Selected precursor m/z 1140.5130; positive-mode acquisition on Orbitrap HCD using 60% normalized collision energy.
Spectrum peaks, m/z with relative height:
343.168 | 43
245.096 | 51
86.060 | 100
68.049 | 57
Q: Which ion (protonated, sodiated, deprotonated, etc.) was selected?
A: [M+H]+
Q: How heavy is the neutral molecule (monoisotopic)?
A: 1139.5063
Q: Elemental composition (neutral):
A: C58H73N7O17
Q: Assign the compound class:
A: Amino acids, peptides, and analogues
Q: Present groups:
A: amide; lactam; phenol; alcohol; benzene ring; pyrrolidine
Q: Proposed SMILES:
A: c1(-c2ccc(-c3ccc(OCCCCC)cc3)cc2)ccc(C(=O)NC2CC(O)C(O)NC(=O)C3C(O)C(C)CN3C(=O)C(C(C)O)NC(=O)C(C(O)C(O)c3ccc(O)cc3)NC(=O)C3CC(O)CN3C(=O)C(C(C)O)NC2=O)cc1
Q: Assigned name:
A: Anidulafungin
